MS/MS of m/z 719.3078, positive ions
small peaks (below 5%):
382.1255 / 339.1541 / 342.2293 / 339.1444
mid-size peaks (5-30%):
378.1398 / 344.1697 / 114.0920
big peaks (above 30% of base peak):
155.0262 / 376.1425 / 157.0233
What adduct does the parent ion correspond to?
[2M+Na]+
What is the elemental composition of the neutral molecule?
C20H20N4O2
Structure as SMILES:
O=C(Nc1ccccc1CN1CCCC1)c1n[nH]c2ccccc2c1=O
MS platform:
Bruker timsTOF Pro 2
Which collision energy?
20/40/60 eV combined
CCS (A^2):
255.1
